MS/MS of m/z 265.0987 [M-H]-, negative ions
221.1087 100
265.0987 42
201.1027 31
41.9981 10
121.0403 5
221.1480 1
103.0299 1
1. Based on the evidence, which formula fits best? C13H15FN2O3
2. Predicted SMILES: O=C(O)c1cncc(C(=O)NC2CCCCC2F)c1
3. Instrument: Orbitrap ID-X
4. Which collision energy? stepped or merged NCE 20/30/60
